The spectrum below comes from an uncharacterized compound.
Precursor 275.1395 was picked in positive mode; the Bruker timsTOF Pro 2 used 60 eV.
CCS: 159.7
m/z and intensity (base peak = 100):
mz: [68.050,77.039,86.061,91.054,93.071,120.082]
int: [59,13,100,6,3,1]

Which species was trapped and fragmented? [M+H-CH3OH]+
So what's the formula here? C16H22N2O4
2D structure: COCc1ccccc1CNC(=O)C1CC(O)CN1C(C)=O
Which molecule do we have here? (2R,4R)-1-acetyl-4-hydroxy-N-{[2-(methoxymethyl)phenyl]methyl}pyrrolidine-2-carboxamide
